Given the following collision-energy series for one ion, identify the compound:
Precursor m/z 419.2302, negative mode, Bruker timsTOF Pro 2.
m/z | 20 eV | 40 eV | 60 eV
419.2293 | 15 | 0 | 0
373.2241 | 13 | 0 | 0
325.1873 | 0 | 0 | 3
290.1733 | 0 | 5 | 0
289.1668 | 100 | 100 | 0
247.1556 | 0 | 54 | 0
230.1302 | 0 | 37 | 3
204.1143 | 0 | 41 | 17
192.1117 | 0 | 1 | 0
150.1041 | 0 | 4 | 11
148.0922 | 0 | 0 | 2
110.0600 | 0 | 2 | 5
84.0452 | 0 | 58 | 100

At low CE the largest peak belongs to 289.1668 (C15H21N4O2-); by high CE, 84.0452 (C4H6NO-) is largest.
- Which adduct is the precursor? [M+HCOO]-
- Formula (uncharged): C20H30N4O3
- Output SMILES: Cn1cncc1C1CN(C(=O)CC2(O)CCCC2)CC1CNC(=O)C1CC1
